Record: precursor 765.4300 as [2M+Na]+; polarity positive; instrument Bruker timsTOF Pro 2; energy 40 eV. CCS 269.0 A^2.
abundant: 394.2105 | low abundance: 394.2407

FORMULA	C21H29N3O3
PRECURSOR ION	C42H58N6NaO6+
RDBE	9
